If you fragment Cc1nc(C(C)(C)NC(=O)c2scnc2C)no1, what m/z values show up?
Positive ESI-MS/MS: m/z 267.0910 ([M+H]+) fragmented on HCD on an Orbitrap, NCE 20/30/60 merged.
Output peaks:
major	100.021 [C4H6NS+],126.001 [C5H4NOS+],183.059 [C8H11N2OS+],267.091 [C11H15N4O2S+]
moderate	44.979,58.065 [C3H8N+],70.995,73.010,98.006 [C4H4NS+],143.027 [C5H7N2OS+]
minor	114.035,125.071 [C6H9N2O+]
